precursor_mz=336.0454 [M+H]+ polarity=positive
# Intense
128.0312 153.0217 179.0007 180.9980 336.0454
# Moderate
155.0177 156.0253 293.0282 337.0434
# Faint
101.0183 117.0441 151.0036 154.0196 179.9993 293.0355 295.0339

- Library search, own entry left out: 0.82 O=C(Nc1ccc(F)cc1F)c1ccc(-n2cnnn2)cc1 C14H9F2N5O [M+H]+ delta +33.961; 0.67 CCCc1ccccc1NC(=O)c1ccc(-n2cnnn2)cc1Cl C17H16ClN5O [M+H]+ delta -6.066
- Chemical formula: C14H8ClF2N5O
- Major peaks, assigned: 156.0253 C7H4F2NO+; 128.0312 C6H4F2N+
- Structure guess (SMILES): O=C(Nc1ccc(F)cc1F)c1ccc(-n2cnnn2)cc1Cl
- Which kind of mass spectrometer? Bruker timsTOF Pro 2
- CE: 20 eV
- CCS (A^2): 185.5
